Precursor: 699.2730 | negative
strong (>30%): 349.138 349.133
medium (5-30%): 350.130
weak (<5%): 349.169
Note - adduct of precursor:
[2M-H]-
Enter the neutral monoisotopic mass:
350.1413
So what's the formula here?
C16H22N4O3S
MS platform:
Bruker timsTOF Pro 2
Energy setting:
20 eV
Collision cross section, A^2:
252.0
